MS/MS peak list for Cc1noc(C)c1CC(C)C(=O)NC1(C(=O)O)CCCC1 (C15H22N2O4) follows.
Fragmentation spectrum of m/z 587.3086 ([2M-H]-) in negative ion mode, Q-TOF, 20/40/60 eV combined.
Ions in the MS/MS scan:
MZ | 128.072 | 249.160 | 293.151
rel_int | 12 | 5 | 100
ion | C6H10NO2- | C14H21N2O2- | C15H21N2O4-
